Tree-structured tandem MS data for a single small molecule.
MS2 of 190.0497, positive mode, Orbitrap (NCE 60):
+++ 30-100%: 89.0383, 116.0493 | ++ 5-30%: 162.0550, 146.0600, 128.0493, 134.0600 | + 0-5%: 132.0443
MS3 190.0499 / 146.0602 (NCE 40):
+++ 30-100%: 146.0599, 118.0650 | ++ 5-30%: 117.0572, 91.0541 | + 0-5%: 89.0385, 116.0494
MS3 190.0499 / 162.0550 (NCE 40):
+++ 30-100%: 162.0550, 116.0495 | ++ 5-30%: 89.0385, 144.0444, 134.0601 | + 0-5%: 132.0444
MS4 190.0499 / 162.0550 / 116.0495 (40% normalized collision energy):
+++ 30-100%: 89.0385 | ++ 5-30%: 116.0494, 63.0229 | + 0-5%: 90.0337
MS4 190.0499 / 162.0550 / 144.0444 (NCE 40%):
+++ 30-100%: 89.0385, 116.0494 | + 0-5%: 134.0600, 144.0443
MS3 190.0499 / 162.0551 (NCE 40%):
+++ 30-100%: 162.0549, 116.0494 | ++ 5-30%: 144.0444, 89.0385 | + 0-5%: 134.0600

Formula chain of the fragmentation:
C10H8NO3+, minus CO2 gives C9H8NO+
C10H8NO3+, minus CO gives C9H8NO2+, minus CH2O2 gives C8H6N+
C10H8NO3+, minus CO gives C9H8NO2+, minus H2O gives C9H6NO+
1. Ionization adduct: [M+H]+
2. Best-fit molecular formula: C10H7NO3
3. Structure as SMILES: O=C(O)c1ncc2ccccc2c1O
